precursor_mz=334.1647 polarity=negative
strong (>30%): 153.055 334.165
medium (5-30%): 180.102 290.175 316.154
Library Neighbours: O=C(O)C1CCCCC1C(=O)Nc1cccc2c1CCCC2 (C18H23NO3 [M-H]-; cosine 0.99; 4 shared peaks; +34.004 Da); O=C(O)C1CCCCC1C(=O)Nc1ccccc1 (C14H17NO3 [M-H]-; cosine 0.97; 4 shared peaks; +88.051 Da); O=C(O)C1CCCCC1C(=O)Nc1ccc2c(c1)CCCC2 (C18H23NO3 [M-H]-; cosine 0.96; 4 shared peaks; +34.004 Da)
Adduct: [M-H]-
Neutral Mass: 335.1733
Formula: C18H25NO5
Fragments: 316.154 C18H22NO4-, 180.102 C10H14NO2-, 153.055 C8H9O3-
Smiles: c1cc(NC(=O)C2CCCCC2C(=O)O)cc(OCCOCC)c1
Instrument: Orbitrap ID-X
Collision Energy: 20% (normalized)
